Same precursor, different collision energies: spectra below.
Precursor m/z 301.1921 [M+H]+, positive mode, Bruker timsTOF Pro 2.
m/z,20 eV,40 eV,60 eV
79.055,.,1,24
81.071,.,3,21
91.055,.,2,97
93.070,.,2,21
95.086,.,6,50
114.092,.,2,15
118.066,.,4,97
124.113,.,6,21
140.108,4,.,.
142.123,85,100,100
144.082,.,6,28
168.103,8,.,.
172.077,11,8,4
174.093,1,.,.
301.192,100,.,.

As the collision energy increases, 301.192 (C18H25N2O2+) gives way to 142.123 (C8H16NO+) as the dominant ion.
Which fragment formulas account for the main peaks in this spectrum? 172.077 C11H10NO+; 144.082 C10H10N+; 142.123 C8H16NO+; 124.113 C8H14N+; 118.066 C8H8N+; 114.092 C6H12NO+; 95.086 C7H11+; 93.070 C7H9+. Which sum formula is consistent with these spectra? C18H24N2O2. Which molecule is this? [(2S,4S)-2-methyl-1-{[3-(4-methylphenyl)-1,2-oxazol-5-yl]methyl}piperidin-4-yl]methanol. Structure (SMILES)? Cc1ccc(-c2cc(CN3CCC(CO)CC3C)on2)cc1.
